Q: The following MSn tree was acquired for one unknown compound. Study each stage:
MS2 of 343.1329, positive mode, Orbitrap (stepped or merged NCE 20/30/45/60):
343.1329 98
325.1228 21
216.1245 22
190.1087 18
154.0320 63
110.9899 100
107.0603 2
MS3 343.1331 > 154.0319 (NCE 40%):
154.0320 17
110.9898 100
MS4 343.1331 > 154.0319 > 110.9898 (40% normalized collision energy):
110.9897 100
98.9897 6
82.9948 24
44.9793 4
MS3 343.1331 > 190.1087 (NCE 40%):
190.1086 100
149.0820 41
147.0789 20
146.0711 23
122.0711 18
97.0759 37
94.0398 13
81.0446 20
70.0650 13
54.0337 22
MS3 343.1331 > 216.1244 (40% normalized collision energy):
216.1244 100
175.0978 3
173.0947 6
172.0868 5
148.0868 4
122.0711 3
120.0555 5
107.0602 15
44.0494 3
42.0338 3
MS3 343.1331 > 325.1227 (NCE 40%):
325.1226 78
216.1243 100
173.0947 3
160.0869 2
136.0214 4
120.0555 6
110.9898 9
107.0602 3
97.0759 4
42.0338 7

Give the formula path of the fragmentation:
C16H19N6OS+ -(C9H11N5)-> C7H8NOS+ -(C2H5N)-> C5H3OS+
C16H19N6OS+ -(C7H7NOS)-> C9H12N5+
C16H19N6OS+ -(C5H5NOS)-> C11H14N5+
C16H19N6OS+ -(H2O)-> C16H17N6S+
Ion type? [M+H]+. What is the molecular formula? C16H18N6OS. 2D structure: c1cc(-n2nc(C)cc2C)nnc1NCCNC(=O)c1cccs1.
